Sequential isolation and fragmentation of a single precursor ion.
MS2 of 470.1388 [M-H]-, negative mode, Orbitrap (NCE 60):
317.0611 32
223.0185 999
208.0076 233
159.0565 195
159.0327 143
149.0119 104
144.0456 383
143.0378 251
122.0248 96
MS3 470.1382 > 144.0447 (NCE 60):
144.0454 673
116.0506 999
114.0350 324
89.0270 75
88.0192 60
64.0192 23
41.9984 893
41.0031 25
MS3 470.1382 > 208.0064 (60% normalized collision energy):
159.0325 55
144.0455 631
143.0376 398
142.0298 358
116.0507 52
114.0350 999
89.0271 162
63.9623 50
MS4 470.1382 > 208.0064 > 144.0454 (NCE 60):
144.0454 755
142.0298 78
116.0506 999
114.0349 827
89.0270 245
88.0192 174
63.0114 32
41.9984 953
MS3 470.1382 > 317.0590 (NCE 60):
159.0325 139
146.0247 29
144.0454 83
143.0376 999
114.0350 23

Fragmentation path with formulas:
C23H24N3O6S- -(C14H18N2O3)-> C9H6NO3S- -(O2S)-> C9H6NO-
C23H24N3O6S- -(C8H11NO2)-> C15H13N2O4S-
Formula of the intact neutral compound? C23H25N3O6S. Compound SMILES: COc1ccc(NC(=O)C2CCN(S(=O)(=O)c3ccc4[nH]c(=O)ccc4c3)CC2)c(OC)c1.
